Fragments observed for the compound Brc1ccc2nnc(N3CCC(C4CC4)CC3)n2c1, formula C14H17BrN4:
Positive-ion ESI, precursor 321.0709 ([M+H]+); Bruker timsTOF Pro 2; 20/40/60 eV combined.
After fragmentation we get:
<p m="92.0375" h="644"/>
<p m="119.0485" h="84"/> <C6H5N3+>
<p m="133.0641" h="215"/>
<p m="143.9449" h="215"/>
<p m="147.0686" h="100"/> <C7H7N4+>
<p m="160.0750" h="99"/> <C8H8N4+>
<p m="170.9560" h="344"/>
<p m="224.9772" h="95"/> <C7H6BrN4+>
<p m="321.0712" h="1000"/> <C14H18BrN4+>
